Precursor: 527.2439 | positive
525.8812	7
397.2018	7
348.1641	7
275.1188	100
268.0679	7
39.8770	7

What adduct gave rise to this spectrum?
[2M+Na]+
Neutral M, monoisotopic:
252.1274
Assigned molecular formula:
C13H17FN2O2
Instrument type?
Bruker timsTOF Pro 2
Energy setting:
20 eV
CCS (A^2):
224.1
